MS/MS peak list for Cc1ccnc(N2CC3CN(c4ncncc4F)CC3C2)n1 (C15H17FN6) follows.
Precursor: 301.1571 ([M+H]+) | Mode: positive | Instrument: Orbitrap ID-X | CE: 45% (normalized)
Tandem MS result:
ions <- data.frame(MZ = c(44.0495, 99.0351, 122.0711, 136.0868, 160.0868, 174.1026, 188.1181, 301.1573),
  I = c(36, 35, 23, 53, 100, 19, 13, 37))
